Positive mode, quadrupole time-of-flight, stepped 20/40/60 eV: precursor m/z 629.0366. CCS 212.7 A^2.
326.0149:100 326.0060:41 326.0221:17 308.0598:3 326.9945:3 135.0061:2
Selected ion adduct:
[2M+Na]+
Neutral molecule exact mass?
303.0235
Molecular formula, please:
C11H13NO5S2
Common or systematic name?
1-{[(5-methanesulfonylthiophen-2-yl)formamido]methyl}cyclopropane-1-carboxylic acid
SMILES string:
CS(=O)(=O)c1ccc(C(=O)NCC2(C(=O)O)CC2)s1
